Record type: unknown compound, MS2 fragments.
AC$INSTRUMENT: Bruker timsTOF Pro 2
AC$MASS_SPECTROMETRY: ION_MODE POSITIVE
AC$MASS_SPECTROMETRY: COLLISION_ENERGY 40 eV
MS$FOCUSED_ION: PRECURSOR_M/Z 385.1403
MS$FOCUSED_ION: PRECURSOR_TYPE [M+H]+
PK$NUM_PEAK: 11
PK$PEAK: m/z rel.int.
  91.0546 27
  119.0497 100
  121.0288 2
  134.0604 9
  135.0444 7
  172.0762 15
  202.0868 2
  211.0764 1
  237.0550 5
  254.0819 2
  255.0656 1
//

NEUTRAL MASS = 384.1321
PRECURSOR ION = C20H21N2O6+
FRAGMENTS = 172.0762 C11H10NO+; 135.0444 C8H7O2+; 134.0604 C8H8NO+; 119.0497 C8H7O+; 91.0546 C7H7+
DIAGNOSTIC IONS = 91.0546 = benzyl/tropylium
FORMULA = C20H20N2O6
RDBE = 12
GROUPS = carboxylic acid, amide, benzene ring, morpholine
SMILES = c1(C(=O)N2CCOCC2C(=O)O)cccc(COc2ccccc2C(N)=O)c1
NAME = 4-{3-[(2-carbamoylphenoxy)methyl]benzoyl}morpholine-3-carboxylic acid
